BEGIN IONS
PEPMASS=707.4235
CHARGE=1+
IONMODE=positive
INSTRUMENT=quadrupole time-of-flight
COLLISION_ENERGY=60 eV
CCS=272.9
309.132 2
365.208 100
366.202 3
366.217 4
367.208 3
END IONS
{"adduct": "[2M+Na]+", "neutral_mass": "342.2168", "formula": "C18H26N6O", "smiles": "CCC(C)n1nc(C(=O)NC2CCCN(c3cccnn3)C2)cc1C", "name": "1-(butan-2-yl)-5-methyl-N-[1-(pyridazin-3-yl)piperidin-3-yl]-1H-pyrazole-3-carboxamide"}
